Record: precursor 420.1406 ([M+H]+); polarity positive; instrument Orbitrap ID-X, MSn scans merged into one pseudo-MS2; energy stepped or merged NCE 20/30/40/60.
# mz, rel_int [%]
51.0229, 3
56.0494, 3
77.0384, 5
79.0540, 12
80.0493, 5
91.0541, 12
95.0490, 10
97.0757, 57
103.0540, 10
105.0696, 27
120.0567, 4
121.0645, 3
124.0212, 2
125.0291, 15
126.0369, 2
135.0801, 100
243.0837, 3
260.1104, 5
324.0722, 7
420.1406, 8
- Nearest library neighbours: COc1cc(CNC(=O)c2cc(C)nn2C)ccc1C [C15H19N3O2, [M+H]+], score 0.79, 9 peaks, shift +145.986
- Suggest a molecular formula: C20H25N3O3S2
- Diagnostic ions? 121.0645 = methoxybenzyl, 91.0541 = benzyl/tropylium, 77.0384 = phenyl
- Elucidated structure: COc1ccc(CCS(=O)(=O)NCC(c2ccsc2)n2nc(C)cc2C)cc1
